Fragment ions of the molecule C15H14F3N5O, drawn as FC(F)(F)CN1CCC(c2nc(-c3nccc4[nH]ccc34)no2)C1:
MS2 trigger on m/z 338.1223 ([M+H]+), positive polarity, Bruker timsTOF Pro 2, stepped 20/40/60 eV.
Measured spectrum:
338.124|100
160.059|6
159.067|32
152.069|28
117.045|16
110.022|21
83.011|5
